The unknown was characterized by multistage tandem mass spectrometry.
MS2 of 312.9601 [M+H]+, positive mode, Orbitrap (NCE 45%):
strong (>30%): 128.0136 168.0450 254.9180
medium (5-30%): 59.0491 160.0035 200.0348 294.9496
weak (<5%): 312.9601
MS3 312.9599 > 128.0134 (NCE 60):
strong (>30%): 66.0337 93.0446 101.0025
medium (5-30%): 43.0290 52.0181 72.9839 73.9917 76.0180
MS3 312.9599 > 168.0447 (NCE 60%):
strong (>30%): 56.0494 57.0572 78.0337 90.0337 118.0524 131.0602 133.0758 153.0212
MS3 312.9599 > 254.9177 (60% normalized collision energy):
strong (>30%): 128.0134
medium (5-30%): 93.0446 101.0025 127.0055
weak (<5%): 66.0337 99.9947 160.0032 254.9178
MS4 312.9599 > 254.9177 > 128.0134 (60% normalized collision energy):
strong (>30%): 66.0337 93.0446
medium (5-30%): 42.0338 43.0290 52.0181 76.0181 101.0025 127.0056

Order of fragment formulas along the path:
C8H11ClIN2O+ -(H2IO)-> C8H9ClN2+
C8H11ClIN2O+ -(C3H6O)-> C5H5ClIN2+ -(I)-> C5H5ClN2+
Write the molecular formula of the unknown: C8H10ClIN2O
Structure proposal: CC(CO)Nc1cc(I)c(Cl)cn1
